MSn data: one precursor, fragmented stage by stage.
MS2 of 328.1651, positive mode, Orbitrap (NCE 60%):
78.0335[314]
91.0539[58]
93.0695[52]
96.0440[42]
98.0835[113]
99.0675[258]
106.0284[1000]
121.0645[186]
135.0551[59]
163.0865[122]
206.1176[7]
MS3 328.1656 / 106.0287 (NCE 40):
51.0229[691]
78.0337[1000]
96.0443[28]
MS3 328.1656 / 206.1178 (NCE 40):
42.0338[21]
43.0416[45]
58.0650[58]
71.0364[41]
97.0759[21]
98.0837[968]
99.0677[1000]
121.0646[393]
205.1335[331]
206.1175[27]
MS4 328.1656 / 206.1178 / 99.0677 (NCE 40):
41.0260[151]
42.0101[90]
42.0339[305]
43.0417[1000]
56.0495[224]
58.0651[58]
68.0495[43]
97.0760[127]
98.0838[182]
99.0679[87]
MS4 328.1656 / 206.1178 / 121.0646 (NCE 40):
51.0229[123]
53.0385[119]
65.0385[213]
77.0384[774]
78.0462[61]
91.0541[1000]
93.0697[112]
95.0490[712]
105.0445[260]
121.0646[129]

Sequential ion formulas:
C18H22N3O3+, minus C12H18N2O2 gives C6H4NO+
C18H22N3O3+, minus C6H6N2O gives C12H16NO2+, minus C7H7O gives C5H9NO+
C18H22N3O3+, minus C6H6N2O gives C12H16NO2+, minus C4H7NO gives C8H9O+
Adduct: [M+H]+
Formula: C18H21N3O3
Smiles: Cc1ccc(OCC(=O)NCCCNC(=O)c2cccnc2)cc1
